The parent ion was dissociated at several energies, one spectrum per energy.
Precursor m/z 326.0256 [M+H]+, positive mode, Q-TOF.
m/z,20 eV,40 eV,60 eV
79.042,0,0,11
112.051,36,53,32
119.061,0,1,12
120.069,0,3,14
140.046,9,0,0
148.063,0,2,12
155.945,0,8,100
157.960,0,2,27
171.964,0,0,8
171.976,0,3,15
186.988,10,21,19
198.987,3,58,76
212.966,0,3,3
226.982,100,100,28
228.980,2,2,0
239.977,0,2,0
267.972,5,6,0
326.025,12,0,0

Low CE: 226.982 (C8H8BrN2O+) most intense. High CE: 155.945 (C5H3BrN+) most intense.
Fragments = 226.982 C8H8BrN2O+, 198.987 C7H8BrN2+, 186.988 C6H8BrN2+, 157.960 C5H5BrN+, 155.945 C5H3BrN+, 120.069 C7H8N2+, 119.061 C7H7N2+, 112.051 C4H6N3O+
Formula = C11H12BrN5O2
Smiles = CN(C(=O)Cn1ncn(C)c1=O)c1cc(Br)ccn1
